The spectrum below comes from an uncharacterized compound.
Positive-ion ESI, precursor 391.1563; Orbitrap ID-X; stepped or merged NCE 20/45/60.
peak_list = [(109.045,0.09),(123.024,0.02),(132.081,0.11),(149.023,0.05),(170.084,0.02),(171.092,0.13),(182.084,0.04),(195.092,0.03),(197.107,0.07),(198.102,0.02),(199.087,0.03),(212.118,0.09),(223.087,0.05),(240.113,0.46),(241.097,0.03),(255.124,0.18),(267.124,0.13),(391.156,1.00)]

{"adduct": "[M+H]+", "formula": "C22H19FN4O2", "smiles": "Cc1ccc(-n2nc3c(=O)n(CC(=O)c4ccc(F)cc4)nc(C)c3c2C)cc1"}
